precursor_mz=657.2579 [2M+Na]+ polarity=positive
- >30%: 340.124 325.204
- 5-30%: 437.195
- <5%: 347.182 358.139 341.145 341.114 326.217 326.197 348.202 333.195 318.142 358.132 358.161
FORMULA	C17H17F2N3O
PRECURSOR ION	C34H34F4N6NaO2+
INSTRUMENT	Bruker timsTOF Pro 2
COLLISION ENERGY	40 eV
CCS	251.4
